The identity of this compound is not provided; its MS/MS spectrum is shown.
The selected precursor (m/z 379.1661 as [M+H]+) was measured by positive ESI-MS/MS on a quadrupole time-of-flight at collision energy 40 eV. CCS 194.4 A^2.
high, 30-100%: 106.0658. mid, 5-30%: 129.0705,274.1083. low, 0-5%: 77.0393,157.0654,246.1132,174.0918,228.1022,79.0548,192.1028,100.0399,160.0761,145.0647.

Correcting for [M+H]+, the parent compound comes out at 379.1661 - 1.0073 = 378.1588 Da.
How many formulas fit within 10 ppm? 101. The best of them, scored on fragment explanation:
C15H22N8O2S +0.5 ppm, 100%
C19H23FN2O5 -0.7 ppm, 100%
C13H24FN6O4P +2.0 ppm, 97%
C22H22N2O4 +2.3 ppm, 100%
C12H20F2N8O4 +3.3 ppm, 97%
Tied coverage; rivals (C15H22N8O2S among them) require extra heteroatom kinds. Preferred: C22H22N2O4, +2.3 ppm, RDBE 13.
Given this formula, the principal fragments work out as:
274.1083 C15H16NO4+, loss of C7H7N
246.1132 C14H16NO3+, loss of C8H7NO
228.1022 C14H14NO2+, loss of C8H9NO2
174.0918 C11H12NO+, loss of C11H11NO3
157.0654 C11H9O+, loss of C11H14N2O3
129.0705 C10H9+, loss of C12H14N2O4
106.0658 C7H8N+, loss of C15H15NO4
77.0393 C6H5+, loss of C16H18N2O4; phenyl
Substructures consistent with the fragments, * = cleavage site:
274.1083 *C(=O)CC(*)C(=O)N1CC(C(=O)O)C(c2ccccc2)C1
106.0658 *CN(*)c1ccccc1
Formula C22H22N2O4 - structure O=C(O)C1CN(C(=O)C2CC(=O)N(c3ccccc3)C2)CC1c1ccccc1.
